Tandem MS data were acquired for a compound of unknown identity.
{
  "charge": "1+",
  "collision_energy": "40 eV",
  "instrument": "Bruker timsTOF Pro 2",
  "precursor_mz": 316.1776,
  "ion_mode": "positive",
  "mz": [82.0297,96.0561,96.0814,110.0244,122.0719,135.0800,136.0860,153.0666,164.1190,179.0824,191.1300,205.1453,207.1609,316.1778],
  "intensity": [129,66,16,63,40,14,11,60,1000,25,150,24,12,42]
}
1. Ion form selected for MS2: [M+H]+
2. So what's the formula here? C16H21N5O2
3. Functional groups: amide
4. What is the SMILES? N1(C(=O)c2cc(C)no2)CCn2c(C3CCCC3)nnc2C1C
5. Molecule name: 5-{3-cyclopentyl-8-methyl-5H,6H,7H,8H-[1,2,4]triazolo[4,3-a]pyrazine-7-carbonyl}-3-methyl-1,2-oxazole
